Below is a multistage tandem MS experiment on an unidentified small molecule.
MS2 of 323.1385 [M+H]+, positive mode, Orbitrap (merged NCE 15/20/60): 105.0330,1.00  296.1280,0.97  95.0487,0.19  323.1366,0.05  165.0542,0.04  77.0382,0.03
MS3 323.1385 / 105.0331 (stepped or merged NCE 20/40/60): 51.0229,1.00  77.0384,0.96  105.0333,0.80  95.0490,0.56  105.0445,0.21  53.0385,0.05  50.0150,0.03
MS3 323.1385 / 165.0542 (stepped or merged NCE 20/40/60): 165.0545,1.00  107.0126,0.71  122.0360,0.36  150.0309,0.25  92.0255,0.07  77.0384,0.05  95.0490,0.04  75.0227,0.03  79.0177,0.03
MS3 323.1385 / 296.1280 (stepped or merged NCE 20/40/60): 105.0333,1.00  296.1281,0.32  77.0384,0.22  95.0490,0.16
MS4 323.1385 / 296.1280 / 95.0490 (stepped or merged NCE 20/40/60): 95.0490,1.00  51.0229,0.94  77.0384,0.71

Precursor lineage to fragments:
C19H19N2O3+, minus C12H14N2O2 gives C7H5O+
C19H19N2O3+, minus CHN gives C18H18NO3+, minus C12H11NO2 gives C6H7O+
1. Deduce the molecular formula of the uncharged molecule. C19H18N2O3
2. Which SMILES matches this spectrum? c12cc(OC)c(OC)cc1CCN(C(=O)c1ccccc1)C2C#N
